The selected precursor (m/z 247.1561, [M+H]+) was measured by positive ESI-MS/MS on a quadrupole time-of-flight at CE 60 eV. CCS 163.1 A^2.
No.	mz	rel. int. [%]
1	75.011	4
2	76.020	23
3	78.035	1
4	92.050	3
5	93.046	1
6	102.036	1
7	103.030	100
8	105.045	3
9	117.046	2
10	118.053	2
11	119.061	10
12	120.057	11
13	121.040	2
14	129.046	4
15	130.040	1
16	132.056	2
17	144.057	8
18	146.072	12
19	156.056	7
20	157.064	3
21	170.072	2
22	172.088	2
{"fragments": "156.056 C9H6N3+, 146.072 C8H8N3+, 144.057 C8H6N3+, 129.046 C8H5N2+, 120.057 C6H6N3+, 119.061 C7H7N2+, 103.030 C6H3N2+, 76.020 C5H2N+", "formula": "C13H18N4O", "rdbe": "7", "smiles": "N1(c2ccc(C#N)cn2)CCN(CC(C)O)CC1"}
